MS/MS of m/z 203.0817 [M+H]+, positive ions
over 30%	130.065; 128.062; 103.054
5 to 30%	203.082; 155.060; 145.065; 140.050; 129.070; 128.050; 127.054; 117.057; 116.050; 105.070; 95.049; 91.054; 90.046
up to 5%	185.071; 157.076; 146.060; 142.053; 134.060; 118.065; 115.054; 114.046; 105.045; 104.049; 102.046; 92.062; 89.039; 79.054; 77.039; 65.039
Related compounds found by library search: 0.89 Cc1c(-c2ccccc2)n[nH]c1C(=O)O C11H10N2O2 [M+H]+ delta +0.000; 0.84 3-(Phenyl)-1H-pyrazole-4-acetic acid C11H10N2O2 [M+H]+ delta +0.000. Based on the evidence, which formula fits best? C11H10N2O2. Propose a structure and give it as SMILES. Cc1ccccc1-c1cc(C(=O)O)[nH]n1. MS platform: Orbitrap ID-X. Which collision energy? 60% (normalized).
